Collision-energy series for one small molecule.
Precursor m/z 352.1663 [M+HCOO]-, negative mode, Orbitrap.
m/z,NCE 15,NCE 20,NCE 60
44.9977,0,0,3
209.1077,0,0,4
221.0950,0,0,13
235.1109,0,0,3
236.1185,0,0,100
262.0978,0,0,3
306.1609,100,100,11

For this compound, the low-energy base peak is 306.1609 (C19H20N3O-) and the high-energy base peak is 236.1185 (C15H14N3-).
Fragments	306.1609 C19H20N3O-; 236.1185 C15H14N3-
Formula	C19H21N3O
Name	N-[2-METHYL-5-(6-METHYL-1H-1,3-BENZODIAZOL-2-YL)PHENYL]BUTANAMIDE
Smiles	c12cc(C)ccc1nc(-c1ccc(C)c(NC(=O)CCC)c1)[nH]2
